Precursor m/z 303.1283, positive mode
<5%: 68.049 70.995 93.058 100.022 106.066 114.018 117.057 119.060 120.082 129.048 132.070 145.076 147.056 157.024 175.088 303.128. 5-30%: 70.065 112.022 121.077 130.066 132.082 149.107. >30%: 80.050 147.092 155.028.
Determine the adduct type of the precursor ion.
[M+H]+
Candidate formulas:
C12H25ClFO3P (-1.2 ppm), C10H13F3N8 (-1.7 ppm), C12H16F6N2 (-2.5 ppm), C15H18N4OS (+3.0 ppm), C10H24FN2O3PS (-6.3 ppm); 39 CHNOPSFCl formulas within 10 ppm
Give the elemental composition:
C15H18N4OS
Signature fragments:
70.065 = pyrrolinium (proline/pyrrolidine immonium)
Which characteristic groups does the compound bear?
urea; pyridine; pyrrolidine; thiazole
Resolved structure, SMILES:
c1(C2CCCN2C(=O)NCc2cnc(C)s2)ccncc1
Name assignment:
N-[(2-methyl-1,3-thiazol-5-yl)methyl]-2-(pyridin-4-yl)pyrrolidine-1-carboxamide
MS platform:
Bruker timsTOF Pro 2
Which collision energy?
40 eV
CCS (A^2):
170.4
